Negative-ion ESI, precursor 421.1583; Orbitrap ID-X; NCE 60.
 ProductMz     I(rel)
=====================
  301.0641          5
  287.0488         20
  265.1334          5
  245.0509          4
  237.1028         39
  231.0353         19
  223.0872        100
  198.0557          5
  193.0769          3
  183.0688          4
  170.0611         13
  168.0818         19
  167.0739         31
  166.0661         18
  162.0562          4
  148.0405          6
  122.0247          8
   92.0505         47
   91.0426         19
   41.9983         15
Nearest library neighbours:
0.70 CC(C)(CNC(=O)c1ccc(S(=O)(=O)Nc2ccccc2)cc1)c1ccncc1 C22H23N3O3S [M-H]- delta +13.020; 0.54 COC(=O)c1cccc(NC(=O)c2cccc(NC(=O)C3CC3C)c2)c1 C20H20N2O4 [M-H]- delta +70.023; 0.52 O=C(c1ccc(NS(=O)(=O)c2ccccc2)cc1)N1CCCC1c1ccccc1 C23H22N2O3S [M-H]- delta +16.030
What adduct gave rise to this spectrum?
[M-H]-
Based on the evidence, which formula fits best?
C24H26N2O3S
Lost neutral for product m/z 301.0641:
C9H12
Signature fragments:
41.9983 = cyanate
Annotation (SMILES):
CCCCN(Cc1ccccc1)C(=O)c1ccc(S(=O)(=O)Nc2ccccc2)cc1
